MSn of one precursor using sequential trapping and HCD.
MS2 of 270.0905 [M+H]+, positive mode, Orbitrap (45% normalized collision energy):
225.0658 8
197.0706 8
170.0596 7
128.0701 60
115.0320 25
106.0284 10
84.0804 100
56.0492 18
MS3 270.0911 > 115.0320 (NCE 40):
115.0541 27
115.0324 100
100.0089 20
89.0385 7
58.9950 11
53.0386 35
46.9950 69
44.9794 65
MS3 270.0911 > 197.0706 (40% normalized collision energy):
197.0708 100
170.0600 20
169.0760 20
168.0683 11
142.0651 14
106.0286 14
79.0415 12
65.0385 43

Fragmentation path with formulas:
C11H16N3O3S+ -(C7H9NO3)-> C4H7N2S+
- Proposed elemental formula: C11H15N3O3S
- Suggested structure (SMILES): CCc1nnsc1C(=O)N1CCCC(C(=O)O)C1
